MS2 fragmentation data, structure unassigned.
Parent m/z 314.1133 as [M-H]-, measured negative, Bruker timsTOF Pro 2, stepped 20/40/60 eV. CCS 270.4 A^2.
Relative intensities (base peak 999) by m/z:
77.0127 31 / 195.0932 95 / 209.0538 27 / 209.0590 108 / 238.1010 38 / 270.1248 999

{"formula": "C16H17N3O4", "smiles": "CCC(NC(=O)c1ccc(OC)nn1)(C(=O)O)c1ccccc1", "name": "2-[(6-methoxypyridazin-3-yl)formamido]-2-phenylbutanoic acid"}
